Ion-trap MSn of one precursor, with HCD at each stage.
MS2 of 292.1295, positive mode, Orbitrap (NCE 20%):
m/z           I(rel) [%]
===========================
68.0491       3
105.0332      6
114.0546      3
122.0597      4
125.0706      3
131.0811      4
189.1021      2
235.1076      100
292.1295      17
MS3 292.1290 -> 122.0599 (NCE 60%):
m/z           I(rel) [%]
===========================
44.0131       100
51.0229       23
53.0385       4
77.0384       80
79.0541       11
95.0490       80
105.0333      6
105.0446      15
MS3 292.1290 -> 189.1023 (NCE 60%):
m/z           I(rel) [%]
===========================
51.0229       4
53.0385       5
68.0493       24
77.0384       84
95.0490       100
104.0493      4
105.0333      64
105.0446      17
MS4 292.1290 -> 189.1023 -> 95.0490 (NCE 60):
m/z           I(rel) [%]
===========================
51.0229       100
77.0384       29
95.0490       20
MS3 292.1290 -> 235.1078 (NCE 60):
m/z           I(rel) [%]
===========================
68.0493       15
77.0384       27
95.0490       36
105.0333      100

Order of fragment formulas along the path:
C14H18N3O4+ -(C7H10N2O3)-> C7H8NO+
C14H18N3O4+ -(C3H5NO3)-> C11H13N2O+
C14H18N3O4+ -(C2H3NO)-> C12H15N2O3+
ADDUCT	[M+H]+
FORMULA	C14H17N3O4
CLASS	Organic acids and derivatives > Carboxylic acids and derivatives
SMILES	NCC(=O)N1CC(NC(=O)c2ccccc2)CC1C(=O)O
NAME	Danegaptide
